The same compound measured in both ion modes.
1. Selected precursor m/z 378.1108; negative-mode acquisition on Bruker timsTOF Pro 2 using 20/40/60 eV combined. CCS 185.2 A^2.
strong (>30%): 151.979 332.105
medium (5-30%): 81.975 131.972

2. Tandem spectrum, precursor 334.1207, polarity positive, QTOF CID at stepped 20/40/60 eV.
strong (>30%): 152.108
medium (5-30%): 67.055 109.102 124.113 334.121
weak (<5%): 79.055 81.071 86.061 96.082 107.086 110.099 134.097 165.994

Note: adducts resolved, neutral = 333.1126 from 378.1108 as [M+HCOO]-; 333.1134 from 334.1207 as [M+H]+.
Suggest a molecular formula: C14H18F3N3OS
Label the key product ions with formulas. from the [M+HCOO]- precursor, 332.105 C14H17F3N3OS-; 151.979 C4HF3NS-; 131.972 C4F2NS-; 81.975 C3NS-
Identify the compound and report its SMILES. O=C(NCc1nc(C(F)(F)F)cs1)N1CCCC2CCCC21
